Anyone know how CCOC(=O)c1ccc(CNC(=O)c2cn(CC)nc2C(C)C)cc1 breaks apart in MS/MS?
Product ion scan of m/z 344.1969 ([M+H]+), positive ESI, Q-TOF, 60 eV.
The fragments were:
peaks = {107.0494: 100, 135.0446: 41, 77.0385: 12, 97.0761: 10, 91.0543: 7, 69.0446: 7, 137.0715: 5, 68.0132: 4}
Ion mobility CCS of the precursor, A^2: 198.9
